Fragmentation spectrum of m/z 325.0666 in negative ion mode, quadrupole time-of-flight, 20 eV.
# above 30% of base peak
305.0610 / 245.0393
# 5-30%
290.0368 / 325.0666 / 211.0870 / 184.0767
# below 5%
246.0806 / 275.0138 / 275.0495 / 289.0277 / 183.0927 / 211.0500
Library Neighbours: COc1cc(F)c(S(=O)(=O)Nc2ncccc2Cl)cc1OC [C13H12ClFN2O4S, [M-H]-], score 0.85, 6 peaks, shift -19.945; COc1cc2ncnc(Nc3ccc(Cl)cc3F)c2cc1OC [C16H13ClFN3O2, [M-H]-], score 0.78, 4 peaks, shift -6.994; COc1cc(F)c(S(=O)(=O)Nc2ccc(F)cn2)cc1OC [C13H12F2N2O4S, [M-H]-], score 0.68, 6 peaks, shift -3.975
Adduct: [M-H]-
Candidate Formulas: C14H15FN2O4S (+0.7 ppm), C10H18ClF3O6 (-1.6 ppm), C7H10ClF3N10 (+2.5 ppm); 85 CHNOPSFCl formulas within 10 ppm
Formula: C14H15FN2O4S
Precursor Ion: C14H14FN2O4S-
Smiles: COc1cc(F)c(S(=O)(=O)Nc2cc(C)ccn2)cc1OC
